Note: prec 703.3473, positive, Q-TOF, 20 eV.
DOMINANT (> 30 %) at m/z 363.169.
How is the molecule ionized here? [2M+Na]+
Top-ranked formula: C20H24N2O3
